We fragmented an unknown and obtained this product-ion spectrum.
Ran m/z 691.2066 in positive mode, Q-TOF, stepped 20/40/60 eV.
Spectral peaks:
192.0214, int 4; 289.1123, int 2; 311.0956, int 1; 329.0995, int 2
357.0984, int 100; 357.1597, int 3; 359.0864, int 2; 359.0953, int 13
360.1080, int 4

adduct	[2M+Na]+
neutral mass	334.1084
precursor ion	C34H38Cl2N4NaO6+
fragments	192.0214 C10H7ClNO+
formula	C17H19ClN2O3
rdbe	9
groups	carboxylic acid, tertiary amine, benzene ring, piperidine, aryl chloride
name	rac-(2R,6R)-1-{[2-(3-chlorophenyl)-1,3-oxazol-4-yl]methyl}-6-methylpiperidine-2-carboxylic acid
smiles	CC1CCCC(C(=O)O)N1Cc1coc(-c2cccc(Cl)c2)n1
